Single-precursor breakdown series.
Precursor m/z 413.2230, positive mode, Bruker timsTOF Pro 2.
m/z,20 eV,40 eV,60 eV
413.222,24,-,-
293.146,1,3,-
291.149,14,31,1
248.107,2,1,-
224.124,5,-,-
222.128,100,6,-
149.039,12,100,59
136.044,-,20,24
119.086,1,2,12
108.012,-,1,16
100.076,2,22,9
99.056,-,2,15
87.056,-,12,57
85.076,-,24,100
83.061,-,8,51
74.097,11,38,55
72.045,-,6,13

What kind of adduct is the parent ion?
[M+H]+
So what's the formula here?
C19H32N4O4S
SMILES:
CCN(CC)S(=O)(=O)N1CCN(C(=O)NCCOc2ccc(C)cc2C)CC1
Assigned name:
4-(diethylsulfamoyl)-N-[2-(2,4-dimethylphenoxy)ethyl]piperazine-1-carboxamide
